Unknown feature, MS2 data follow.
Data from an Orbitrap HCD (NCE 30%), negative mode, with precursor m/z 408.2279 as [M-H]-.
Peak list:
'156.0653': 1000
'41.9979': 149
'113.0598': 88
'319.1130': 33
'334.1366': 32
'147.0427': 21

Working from [M-H]-: M = 408.2279 + 1.0073 = 409.2352 Da.
Within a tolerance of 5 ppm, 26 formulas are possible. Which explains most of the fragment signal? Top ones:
C14H29F2N9O3 -2.4 ppm, 95%
C24H31N3O3 -3.3 ppm, 95%
C15H33FN7O3P -3.6 ppm, 95%
Equal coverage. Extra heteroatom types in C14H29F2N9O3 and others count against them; C24H31N3O3 stands (-3.3 ppm, RDBE 11).
Key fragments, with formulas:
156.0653 C7H10NO3-, loss of C17H20N2
113.0598 C6H9O2-, loss of C18H21N3O
41.9979 CNO-, loss of C23H30N2O2; cyanate
Candidate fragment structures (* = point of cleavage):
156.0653 *C(=O)NC(C(=O)O)C(C)CC
113.0598 *C(C(=O)O)C(C)CC
Everything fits rac-(2S,3R)-2-[(4-benzhydrylpiperazine-1-carbonyl)amino]-3-methyl-pentanoic acid, C24H31N3O3, SMILES CCC(C)C(NC(=O)N1CCN(C(c2ccccc2)c2ccccc2)CC1)C(=O)O.
